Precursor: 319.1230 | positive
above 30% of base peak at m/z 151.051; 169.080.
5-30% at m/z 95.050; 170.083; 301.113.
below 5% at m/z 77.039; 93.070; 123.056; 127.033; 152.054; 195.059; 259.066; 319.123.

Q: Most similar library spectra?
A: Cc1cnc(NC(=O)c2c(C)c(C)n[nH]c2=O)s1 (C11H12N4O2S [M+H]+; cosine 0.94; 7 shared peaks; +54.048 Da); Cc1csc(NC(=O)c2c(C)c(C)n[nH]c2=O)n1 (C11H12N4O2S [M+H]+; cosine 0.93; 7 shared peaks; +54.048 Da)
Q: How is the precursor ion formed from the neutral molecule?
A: [M+H]+
Q: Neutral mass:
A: 318.1150
Q: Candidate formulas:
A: C15H18N4O2S (+2.1 ppm), C12H16F6N2O (-3.0 ppm), C9H18ClF3N6O (-8.0 ppm), C12H20Cl2N6 (+9.7 ppm), C12H14N8O3 (-9.9 ppm); 59 CHNOPSFCl formulas within 10 ppm
Q: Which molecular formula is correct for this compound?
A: C15H18N4O2S
Q: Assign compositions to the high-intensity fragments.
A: 301.113 C15H17N4OS+, 169.080 C8H13N2S+, 151.051 C7H7N2O2+, 127.033 C5H7N2S+
Q: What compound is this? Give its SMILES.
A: Cc1n[nH]c(=O)c(C(=O)Nc2nc3c(s2)CC(C)CC3)c1C
Q: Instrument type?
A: Bruker timsTOF Pro 2
Q: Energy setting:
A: 40 eV
Q: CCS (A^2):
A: 174.4
